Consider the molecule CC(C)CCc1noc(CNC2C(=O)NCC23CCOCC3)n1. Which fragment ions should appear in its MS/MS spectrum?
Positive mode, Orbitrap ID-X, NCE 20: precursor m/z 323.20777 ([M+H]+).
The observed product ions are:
183.11276:1.00 C9H15N2O2+|113.10717:0.92 C6H13N2+|323.20746:0.21 C16H27N4O3+|126.09120:0.11 C7H12NO+|266.18625:0.03 C14H24N3O2+
